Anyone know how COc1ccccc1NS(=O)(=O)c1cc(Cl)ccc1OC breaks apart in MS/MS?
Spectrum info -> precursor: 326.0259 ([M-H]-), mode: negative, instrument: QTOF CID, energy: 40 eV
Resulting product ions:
moderate [5–30 %]	79.980 [H2NO2S-]	107.038 [C6H5NO-]	126.994 [C6H4ClO-]	138.997 [C7H4ClO-]	204.971	204.976	310.998
intense [> 30 %]	111.002 [C6H4Cl-]	141.011 [C7H6ClO-]	216.022
